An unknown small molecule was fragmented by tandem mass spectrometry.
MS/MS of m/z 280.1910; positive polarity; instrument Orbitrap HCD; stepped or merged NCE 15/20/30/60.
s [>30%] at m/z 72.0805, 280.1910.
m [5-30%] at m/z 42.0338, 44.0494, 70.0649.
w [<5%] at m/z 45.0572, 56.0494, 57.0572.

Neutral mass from [M+H]+: 280.1910 - 1.0073 = 279.1837 Da.
Within 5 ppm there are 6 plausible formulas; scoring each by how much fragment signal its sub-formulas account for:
C16H25NO3 +1.0 ppm, 100%
C9H25N7OS -1.5 ppm, 100%
C14H27F2NS +1.8 ppm, 100%
C13H26FNO4 -3.1 ppm, 100%
Fragment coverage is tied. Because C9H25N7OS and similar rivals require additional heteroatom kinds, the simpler C16H25NO3 is chosen (+1.0 ppm; RDBE 5).
Explaining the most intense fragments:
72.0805 C4H10N+, loss of C12H16O3
70.0649 C4H8N+, loss of C12H18O3
57.0572 C3H7N+, loss of C13H19O3
45.0572 C2H7N+, loss of C14H19O3
44.0494 C2H6N+, loss of C14H20O3
42.0338 C2H4N+, loss of C14H22O3
Is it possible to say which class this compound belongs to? Prenol lipids / Monoterpenoids
The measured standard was Moxisylyte (C16H25NO3), SMILES CC(=O)Oc1cc(C(C)C)c(OCCN(C)C)cc1C.
